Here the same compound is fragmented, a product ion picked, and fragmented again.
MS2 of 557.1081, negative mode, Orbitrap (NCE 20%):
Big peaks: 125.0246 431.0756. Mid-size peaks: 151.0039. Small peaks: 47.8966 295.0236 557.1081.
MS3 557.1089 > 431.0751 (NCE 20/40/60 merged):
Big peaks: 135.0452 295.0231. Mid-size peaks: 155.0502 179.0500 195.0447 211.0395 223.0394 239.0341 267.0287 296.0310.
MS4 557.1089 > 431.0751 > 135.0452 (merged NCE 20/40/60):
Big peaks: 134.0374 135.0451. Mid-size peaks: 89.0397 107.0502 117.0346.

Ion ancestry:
C30H21O11- -(C6H6O3)-> C24H15O8- -(C16H8O6)-> C8H7O2-
adduct: [M-H]-
formula: C30H22O11
smiles: O=C1CC(c2ccc(O)cc2)Oc2c1c(O)cc(O)c2C1C(=O)c2c(O)cc(O)cc2OC1c1ccc(O)c(O)c1
